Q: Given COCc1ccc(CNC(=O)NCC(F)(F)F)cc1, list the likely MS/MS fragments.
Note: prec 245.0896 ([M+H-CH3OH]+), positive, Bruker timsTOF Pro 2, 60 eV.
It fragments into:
FAINT: 118.066,117.058 [C8H7N+],106.010 [C3H2F2NO+],104.050 [C7H6N+],103.054 [C8H7+],93.071,80.049
MODERATE: 65.038
INTENSE: 91.055 [C7H7+],77.039 [C6H5+]
Ion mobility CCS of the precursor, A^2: 149.1
